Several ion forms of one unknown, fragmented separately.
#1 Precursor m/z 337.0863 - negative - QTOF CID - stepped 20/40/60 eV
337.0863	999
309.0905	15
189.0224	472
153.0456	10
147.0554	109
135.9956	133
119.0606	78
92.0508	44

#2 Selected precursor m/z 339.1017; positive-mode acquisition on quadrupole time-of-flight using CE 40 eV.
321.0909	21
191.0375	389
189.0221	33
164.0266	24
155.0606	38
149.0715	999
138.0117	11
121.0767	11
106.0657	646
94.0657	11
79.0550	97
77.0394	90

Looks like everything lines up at 338.0936 from 337.0863 as [M-H]-; 338.0944 from 339.1017 as [M+H]+ neutral.
{"formula": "C18H15ClN4O", "fragments": "from the [M-H]- precursor, 189.0224 C10H6ClN2-; 147.0554 C8H7N2O-; 119.0606 C7H7N2-; 92.0508 C6H6N-", "smiles": "Cc1cncc(CNC(=O)c2ccnc(-c3ccc(Cl)cc3)n2)c1", "name": "2-(4-chlorophenyl)-N-[(5-methylpyridin-3-yl)methyl]pyrimidine-4-carboxamide"}
